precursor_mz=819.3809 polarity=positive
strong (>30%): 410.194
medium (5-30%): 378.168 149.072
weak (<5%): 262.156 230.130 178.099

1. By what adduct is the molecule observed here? [2M+H]+
2. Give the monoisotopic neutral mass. 409.1862
3. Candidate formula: C20H23N7O3
4. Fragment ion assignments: 410.194 C20H24N7O3+, 378.168 C19H20N7O2+, 149.072 C8H9N2O+
5. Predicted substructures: amide, methoxy, piperidine, pyrazole
6. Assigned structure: COC1(c2nc(-c3cnccn3)no2)CCN(C(=O)c2[nH]nc3c2CCCC3)CC1
7. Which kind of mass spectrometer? Bruker timsTOF Pro 2
8. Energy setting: 40 eV
9. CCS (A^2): 276.7
